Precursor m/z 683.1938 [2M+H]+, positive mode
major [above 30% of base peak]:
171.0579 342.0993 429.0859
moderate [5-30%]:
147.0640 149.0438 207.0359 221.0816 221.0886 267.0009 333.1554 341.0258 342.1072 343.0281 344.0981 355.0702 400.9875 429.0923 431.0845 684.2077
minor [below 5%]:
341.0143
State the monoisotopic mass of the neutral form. 341.0931. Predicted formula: C18H16ClN3O2. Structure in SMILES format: COc1cc(Cl)c(C)cc1NC(=O)c1cccc(-n2cccn2)c1. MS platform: Bruker timsTOF Pro 2. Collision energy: 20/40/60 eV combined. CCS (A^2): 238.6.
